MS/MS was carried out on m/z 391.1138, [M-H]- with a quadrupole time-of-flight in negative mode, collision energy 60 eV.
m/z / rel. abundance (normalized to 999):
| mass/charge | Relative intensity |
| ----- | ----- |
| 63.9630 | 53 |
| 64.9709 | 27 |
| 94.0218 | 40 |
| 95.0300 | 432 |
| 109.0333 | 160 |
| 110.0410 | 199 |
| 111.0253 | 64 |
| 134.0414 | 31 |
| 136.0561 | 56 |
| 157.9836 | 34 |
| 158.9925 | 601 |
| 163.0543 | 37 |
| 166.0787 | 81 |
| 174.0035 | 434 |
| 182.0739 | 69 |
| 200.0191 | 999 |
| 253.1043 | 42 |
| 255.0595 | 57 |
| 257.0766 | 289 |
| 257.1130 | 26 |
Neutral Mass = 392.1206
Formula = C19H21FN2O4S
Groups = carboxylic acid; tertiary amine; sulfonamide; benzene ring; piperidine; aryl fluoride
Smiles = C1(NS(=O)(=O)c2ccc(F)cc2)CCN(Cc2ccc(C(=O)O)cc2)CC1
Name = 4-{[4-(4-fluorobenzenesulfonamido)piperidin-1-yl]methyl}benzoic acid
